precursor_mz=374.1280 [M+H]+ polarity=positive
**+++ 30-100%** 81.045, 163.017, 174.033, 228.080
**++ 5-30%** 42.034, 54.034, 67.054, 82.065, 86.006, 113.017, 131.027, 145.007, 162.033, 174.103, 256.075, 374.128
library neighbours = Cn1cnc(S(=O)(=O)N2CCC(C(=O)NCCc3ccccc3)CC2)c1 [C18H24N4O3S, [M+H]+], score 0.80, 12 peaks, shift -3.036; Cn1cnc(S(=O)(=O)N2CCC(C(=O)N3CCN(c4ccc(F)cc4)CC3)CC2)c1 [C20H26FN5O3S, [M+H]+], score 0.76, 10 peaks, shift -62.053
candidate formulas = C17H19N5O3S (-0.4 ppm), C11H18F3N5O6 (-0.5 ppm), C15H13F2N9O (-1.0 ppm), C13H23F3N3O2PS (+1.8 ppm), C14H17F2N5O5 (+2.5 ppm); 49 CHNOPSFCl formulas within 5 ppm
formula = C17H19N5O3S
smiles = Cn1cnc(S(=O)(=O)N2CCC(C(=O)Nc3cccc(C#N)c3)CC2)c1
instrument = Orbitrap ID-X, MSn scans merged into one pseudo-MS2
collision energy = NCE 20/30/40/60 merged
